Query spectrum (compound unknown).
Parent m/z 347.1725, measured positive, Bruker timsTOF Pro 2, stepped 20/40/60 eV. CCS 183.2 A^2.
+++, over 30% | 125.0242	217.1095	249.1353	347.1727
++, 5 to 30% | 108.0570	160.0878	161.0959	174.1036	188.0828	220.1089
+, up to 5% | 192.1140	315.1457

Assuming [M+H]+, what neutral mass results? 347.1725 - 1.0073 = 346.1652 Da.
54 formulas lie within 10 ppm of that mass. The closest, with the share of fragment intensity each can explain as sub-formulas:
C14H23FN4O5 -0.1 ppm, 100%
C15H27N2O5P -1.5 ppm, 100%
C17H22N4O4 +3.2 ppm, 100%
Coverage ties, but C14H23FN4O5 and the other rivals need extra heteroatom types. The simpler C17H22N4O4 is right (+3.2 ppm; RDBE 9).
Fragment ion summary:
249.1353 C12H17N4O2+, loss of C5H6O2
217.1095 C11H13N4O+, loss of C6H10O3
174.1036 C10H12N3+, loss of C7H11NO4
160.0878 C9H10N3+, loss of C8H13NO4
125.0242 C6H5O3+, loss of C11H18N4O
Parts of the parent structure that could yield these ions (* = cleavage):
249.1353 *C(=O)N1CC(c2nc(COC)n[nH]2)C(C2CC2)C1
217.1095 *Cc1n[nH]c(C2CN(C(*)=O)CC2C2CC2)n1
125.0242 *C(=O)c1ccc(OC)o1
Everything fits COCc1n[nH]c(C2CN(C(=O)c3ccc(OC)o3)CC2C2CC2)n1, a C17H22N4O4 molecule.
